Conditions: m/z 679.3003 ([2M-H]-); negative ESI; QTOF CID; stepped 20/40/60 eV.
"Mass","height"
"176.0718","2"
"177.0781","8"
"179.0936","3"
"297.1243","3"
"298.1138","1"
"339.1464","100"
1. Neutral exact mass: 340.1535
2. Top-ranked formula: C18H20N4O3
3. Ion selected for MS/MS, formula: C36H39N8O6-
4. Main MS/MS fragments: 339.1464 C18H19N4O3-; 179.0936 C8H11N4O-; 177.0781 C8H9N4O-
5. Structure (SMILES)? C=CCOc1ccccc1C(=O)N1CCC(c2cc(O)nc(N)n2)C1
